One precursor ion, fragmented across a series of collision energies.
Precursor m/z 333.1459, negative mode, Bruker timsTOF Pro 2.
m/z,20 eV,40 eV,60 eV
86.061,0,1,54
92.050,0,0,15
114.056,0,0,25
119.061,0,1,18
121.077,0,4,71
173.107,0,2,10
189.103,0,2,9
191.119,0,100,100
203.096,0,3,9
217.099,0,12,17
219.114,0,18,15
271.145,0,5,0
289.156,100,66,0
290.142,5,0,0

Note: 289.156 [C16H21N2O3-] is the top peak at low CE, replaced by 191.119 [C11H15N2O-] once the energy is high.
Q: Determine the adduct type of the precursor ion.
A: [M-H]-
Q: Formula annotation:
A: C17H22N2O5
Q: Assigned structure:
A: CC(C)(C(=O)O)C(=O)NCc1cccc(NC(=O)C2CCCO2)c1
